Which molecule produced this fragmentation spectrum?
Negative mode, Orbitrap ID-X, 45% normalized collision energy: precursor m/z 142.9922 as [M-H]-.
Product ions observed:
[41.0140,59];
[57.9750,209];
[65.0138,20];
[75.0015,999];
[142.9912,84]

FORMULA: C4H4N2O2S
NAME: 2-THIOBARBITURIC ACID
SMILES: O=C1CC(=O)NC(S)=N1
